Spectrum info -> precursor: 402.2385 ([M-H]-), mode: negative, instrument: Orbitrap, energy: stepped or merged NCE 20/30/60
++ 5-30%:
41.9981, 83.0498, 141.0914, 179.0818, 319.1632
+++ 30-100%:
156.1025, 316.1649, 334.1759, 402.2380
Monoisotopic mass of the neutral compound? 403.2471. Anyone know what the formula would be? C22H33N3O4. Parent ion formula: C22H32N3O4-. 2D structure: O=C(CCc1ccc(CNC(C(=O)OC2CCCC2)C2CCCCC2)cn1)NO. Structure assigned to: HDAC-IN-3.
